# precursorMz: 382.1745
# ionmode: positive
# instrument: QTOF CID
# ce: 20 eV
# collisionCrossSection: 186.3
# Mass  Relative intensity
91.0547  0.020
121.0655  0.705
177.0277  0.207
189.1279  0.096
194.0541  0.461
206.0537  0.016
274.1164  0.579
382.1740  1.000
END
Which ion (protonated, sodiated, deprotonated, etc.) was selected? [M+H]+
Give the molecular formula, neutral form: C19H22F3N3O2
Which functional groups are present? amide; methoxy; benzene ring; pyrazole; trifluoromethyl
Elucidated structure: COc1ccccc1C1(CNC(=O)c2cnn(CC(F)(F)F)c2)CCCC1
